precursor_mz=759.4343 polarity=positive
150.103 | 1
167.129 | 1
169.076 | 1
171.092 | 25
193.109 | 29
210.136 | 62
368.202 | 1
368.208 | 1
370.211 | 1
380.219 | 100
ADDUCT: [2M+H]+
FORMULA: C20H25N7O
FRAGMENTS: 380.219 C20H26N7O+; 210.136 C9H16N5O+; 193.109 C9H13N4O+
SMILES: CC(NC(=O)N1CCC(c2nncn2C)CC1)c1ccc(-n2cccn2)cc1
NAME: 4-(4-methyl-4H-1,2,4-triazol-3-yl)-N-{1-[4-(1H-pyrazol-1-yl)phenyl]ethyl}piperidine-1-carboxamide
INSTRUMENT: Bruker timsTOF Pro 2
COLLISION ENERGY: 20/40/60 eV combined
CCS: 255.4
